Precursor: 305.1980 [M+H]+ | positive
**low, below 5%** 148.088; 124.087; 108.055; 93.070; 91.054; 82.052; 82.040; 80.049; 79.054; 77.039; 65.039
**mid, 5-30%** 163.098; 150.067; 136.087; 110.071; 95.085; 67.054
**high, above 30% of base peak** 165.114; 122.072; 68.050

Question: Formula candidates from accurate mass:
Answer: C13H25FN4O3 (-1.1 ppm), C16H24N4O2 (+2.6 ppm), C15H29ClN2O2 (-3.4 ppm), C16H32OS2 (+4.2 ppm), C11H25ClN8 (+5.4 ppm); 12 CHNOPSFCl formulas within 10 ppm
Question: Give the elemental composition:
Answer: C16H24N4O2
Question: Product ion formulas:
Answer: 165.114 C8H13N4+; 122.072 C6H8N3+; 110.071 C5H8N3+; 95.085 C7H11+; 68.050 C4H6N+
Question: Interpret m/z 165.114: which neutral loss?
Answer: C8H12O2
Question: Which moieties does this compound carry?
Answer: amide; alcohol
Question: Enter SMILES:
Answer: O=C(C(O)C1CCCCC1)N1CCn2c(nnc2C2CC2)C1
Question: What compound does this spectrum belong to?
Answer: 2-cyclohexyl-1-{3-cyclopropyl-5H,6H,7H,8H-[1,2,4]triazolo[4,3-a]pyrazin-7-yl}-2-hydroxyethan-1-one
Question: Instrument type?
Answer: Bruker timsTOF Pro 2
Question: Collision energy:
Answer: 60 eV
Question: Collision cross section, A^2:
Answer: 177.8
